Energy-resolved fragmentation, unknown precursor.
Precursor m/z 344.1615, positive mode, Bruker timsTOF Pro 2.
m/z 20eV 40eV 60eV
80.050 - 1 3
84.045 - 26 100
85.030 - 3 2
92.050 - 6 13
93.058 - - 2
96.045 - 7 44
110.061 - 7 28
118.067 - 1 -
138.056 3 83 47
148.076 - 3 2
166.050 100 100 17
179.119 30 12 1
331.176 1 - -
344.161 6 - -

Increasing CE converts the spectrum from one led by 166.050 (C8H8NO3+) to one led by 84.045 (C4H6NO+).
Q: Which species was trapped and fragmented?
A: [M+H]+
Q: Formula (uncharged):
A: C18H21N3O4
Q: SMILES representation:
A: Cc1cc(O)cc(=O)n1CC(=O)N(C)C1CCOC1c1cccnc1
